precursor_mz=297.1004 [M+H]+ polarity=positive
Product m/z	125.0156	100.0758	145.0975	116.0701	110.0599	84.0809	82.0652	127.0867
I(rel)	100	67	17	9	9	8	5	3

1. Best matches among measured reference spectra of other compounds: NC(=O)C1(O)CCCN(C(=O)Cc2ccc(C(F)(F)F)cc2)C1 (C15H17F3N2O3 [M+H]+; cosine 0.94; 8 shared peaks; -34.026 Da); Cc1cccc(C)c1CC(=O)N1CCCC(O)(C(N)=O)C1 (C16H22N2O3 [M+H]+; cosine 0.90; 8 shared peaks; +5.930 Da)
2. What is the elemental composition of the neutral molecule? C14H17ClN2O3
3. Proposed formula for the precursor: C14H18ClN2O3+
4. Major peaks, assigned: 145.0975 C6H13N2O2+; 125.0156 C7H6Cl+; 116.0701 C5H10NO2+; 110.0599 C6H8NO+; 100.0758 C5H10NO+
5. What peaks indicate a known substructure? 125.0156 = chlorobenzyl, 84.0809 = tetrahydropyridinium (piperidine type)
6. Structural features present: amide; alcohol; benzene ring; piperidine; aryl chloride
7. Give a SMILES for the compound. NC(=O)C1(O)CCCN(C(=O)Cc2ccccc2Cl)C1
8. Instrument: Bruker timsTOF Pro 2
9. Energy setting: 40 eV
10. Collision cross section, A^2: 162.3
